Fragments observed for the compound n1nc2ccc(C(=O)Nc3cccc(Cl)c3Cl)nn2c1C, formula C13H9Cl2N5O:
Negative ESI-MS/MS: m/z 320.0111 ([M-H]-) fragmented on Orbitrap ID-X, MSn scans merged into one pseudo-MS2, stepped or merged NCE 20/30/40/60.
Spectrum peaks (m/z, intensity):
133.0518 999 C6H5N4-
64.0191 174
89.0145 135
320.0101 106 C13H8Cl2N5O-
106.0410 88
40.0191 42
105.0459 30
90.0223 26
